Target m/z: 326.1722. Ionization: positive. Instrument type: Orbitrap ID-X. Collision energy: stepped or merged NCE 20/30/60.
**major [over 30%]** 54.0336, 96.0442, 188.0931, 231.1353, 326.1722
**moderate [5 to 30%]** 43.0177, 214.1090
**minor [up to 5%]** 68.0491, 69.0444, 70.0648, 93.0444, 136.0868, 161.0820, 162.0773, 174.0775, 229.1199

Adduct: [M+H]+
Which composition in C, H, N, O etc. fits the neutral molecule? C16H19N7O
Proposed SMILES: Cc1oncc1CN1CCN(c2cc(-n3cccn3)ncn2)CC1
Compound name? 4-{4-[(5-methyl-1,2-oxazol-4-yl)methyl]piperazin-1-yl}-6-(1H-pyrazol-1-yl)pyrimidine
